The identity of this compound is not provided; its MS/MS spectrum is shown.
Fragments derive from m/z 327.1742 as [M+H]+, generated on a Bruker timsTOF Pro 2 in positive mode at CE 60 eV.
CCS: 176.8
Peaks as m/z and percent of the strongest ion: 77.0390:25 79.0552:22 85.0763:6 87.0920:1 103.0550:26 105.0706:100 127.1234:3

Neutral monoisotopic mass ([M+H]+): 327.1742 - 1.0073 = 326.1669 Da
Even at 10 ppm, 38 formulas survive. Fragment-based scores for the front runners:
C14H20F2N6O +0.8 ppm, 100%
C16H24ClFN4 -1.3 ppm, 100%
C16H26N2O3S +1.6 ppm, 100%
C17H19FN6 +4.3 ppm, 100%
On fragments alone C16H26N2O3S and C17H19FN6 are a draw. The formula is C16H26N2O3S (+1.6 ppm, RDBE 5).
Top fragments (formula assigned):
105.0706 C8H9+, loss of C8H18N2O3S
103.0550 C8H7+, loss of C8H20N2O3S
85.0763 C4H9N2+, loss of C12H18O3S
79.0552 C6H7+, loss of C10H20N2O3S
77.0390 C6H5+, loss of C10H22N2O3S; phenyl
Rough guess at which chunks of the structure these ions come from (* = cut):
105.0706 *CCc1ccccc1
103.0550 *CCc1ccccc1
85.0763 *N1CCN(*)CC1
79.0552 *c1ccccc1
The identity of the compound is CC(C)(CO)N1CCN(S(=O)(=O)CCc2ccccc2)CC1, formula C16H26N2O3S.
